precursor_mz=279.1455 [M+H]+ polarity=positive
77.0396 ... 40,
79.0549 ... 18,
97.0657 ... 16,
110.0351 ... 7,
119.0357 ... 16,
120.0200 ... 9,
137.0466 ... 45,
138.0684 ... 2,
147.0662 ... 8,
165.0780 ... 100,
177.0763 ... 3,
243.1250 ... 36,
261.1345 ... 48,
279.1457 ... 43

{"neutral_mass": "278.1379", "formula": "C13H18N4O3", "neutral_losses": "H2O (water) to 261.1345", "smiles": "c1nc2c(cnn2CC)c(=O)n1CC(O)C1(O)CCC1", "name": "1-ethyl-5-[2-hydroxy-2-(1-hydroxycyclobutyl)ethyl]-1H,4H,5H-pyrazolo[3,4-d]pyrimidin-4-one", "instrument": "Bruker timsTOF Pro 2", "collision_energy": "stepped 20/40/60 eV", "ccs": "161.8"}
